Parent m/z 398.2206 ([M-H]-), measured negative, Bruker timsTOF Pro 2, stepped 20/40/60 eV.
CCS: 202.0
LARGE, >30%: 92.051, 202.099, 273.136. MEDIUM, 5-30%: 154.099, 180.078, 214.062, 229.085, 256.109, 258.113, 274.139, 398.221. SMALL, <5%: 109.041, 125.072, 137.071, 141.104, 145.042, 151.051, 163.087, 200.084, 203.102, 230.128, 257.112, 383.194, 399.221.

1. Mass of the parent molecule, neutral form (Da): 399.2270
2. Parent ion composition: C21H28N5O3-
3. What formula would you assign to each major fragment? 273.136 C14H17N4O2-; 214.062 C11H8N3O2-; 202.099 C11H12N3O-; 154.099 C7H12N3O-; 92.051 C6H6N-
4. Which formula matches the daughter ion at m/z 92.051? C6H6N-
5. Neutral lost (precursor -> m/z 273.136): C7H11NO
6. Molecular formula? C21H29N5O3
7. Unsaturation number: 10
8. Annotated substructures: amide; urea; benzene ring; pyrazole
9. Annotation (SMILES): c1cccc(-n2c(=O)c(NC(=O)CCNC(=O)NC3CCCCC3)c(C)n2C)c1
